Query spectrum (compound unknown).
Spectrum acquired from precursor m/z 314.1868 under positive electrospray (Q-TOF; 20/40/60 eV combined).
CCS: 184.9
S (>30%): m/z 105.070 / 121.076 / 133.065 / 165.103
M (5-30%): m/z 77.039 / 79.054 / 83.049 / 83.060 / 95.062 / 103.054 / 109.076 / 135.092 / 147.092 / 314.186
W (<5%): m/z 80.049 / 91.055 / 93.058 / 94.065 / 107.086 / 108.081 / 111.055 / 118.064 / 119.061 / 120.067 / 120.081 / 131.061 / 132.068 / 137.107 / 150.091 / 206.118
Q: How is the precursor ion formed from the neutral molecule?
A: [M+H]+
Q: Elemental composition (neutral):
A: C18H23N3O2
Q: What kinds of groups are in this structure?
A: amide, benzene ring, pyrazole
Q: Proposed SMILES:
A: Cc1cccc(C)c1C(=O)NC1CCOC(c2ccnn2C)C1
Q: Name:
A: 2,6-dimethyl-N-[2-(1-methyl-1H-pyrazol-5-yl)oxan-4-yl]benzamide
